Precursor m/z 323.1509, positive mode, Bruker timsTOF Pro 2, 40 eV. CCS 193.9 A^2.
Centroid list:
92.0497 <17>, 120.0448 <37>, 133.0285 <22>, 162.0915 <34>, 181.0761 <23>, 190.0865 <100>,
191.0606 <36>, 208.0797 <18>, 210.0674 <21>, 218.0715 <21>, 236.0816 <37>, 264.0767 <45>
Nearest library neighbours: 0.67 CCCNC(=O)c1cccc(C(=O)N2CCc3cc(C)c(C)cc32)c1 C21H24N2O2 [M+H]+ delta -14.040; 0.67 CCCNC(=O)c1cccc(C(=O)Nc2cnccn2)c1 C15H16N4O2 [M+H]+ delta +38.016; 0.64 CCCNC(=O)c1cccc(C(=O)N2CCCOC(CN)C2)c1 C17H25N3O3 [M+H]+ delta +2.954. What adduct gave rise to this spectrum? [M+H]+. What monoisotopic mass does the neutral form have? 322.1430. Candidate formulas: C11H18N10S (-0.1 ppm), C18H18N4O2 (+2.0 ppm), C7H21ClF2N8O2 (-2.4 ppm), C13H19ClN8 (+4.7 ppm), C13H24FN2O4P (-6.7 ppm); 39 CHNOPSFCl formulas within 10 ppm. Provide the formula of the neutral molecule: C18H18N4O2. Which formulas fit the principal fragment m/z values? 264.0767 C15H10N3O2+, 236.0816 C14H10N3O+, 190.0865 C11H12NO2+, 162.0915 C10H12NO+, 120.0448 C7H6NO+. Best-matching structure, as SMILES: CCCNC(=O)c1cccc(C(=O)Nc2cccc3cn[nH]c23)c1.
